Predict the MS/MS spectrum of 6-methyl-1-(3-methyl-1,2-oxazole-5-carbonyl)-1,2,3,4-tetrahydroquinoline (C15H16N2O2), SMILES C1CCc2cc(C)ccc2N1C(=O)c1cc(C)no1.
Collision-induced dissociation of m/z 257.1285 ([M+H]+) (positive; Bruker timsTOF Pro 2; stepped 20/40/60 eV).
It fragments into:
(77.0386 5)|(82.0288 59)|(91.0544 10)|(110.0240 5)|(116.0524 5)|(117.0575 14)|(128.0584 5)|(130.0663 14)|(131.0729 14)|(132.0813 28)|(144.0812 4)|(146.0607 28)|(146.0969 22)|(147.1041 23)|(156.0813 4)|(160.0762 6)|(174.0919 9)|(187.1240 8)|(216.1031 4)|(257.1295 100)
CCS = 156.8
